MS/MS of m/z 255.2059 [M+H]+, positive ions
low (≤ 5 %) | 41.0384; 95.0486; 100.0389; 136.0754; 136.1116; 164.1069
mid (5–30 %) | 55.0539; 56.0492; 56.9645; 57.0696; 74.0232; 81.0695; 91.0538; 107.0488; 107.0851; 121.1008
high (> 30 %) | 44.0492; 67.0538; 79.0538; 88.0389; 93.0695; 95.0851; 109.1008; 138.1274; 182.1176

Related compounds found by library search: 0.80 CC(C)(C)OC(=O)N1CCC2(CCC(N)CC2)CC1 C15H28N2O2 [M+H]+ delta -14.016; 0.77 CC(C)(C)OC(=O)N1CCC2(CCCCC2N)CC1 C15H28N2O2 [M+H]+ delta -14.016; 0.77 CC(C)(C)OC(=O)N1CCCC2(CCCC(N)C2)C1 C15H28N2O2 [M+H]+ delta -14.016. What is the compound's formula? C14H26N2O2. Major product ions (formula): 182.1176 C10H16NO2+; 138.1274 C9H16N+; 93.0695 C7H9+; 88.0389 C3H6NO2+; 44.0492 C2H6N+. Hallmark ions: 57.0696 = butyl cation. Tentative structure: CC(C)(C)OC(=O)N1CCC2(CCC(N)C2)CC1. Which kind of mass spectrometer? Orbitrap ID-X. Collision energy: NCE 60.
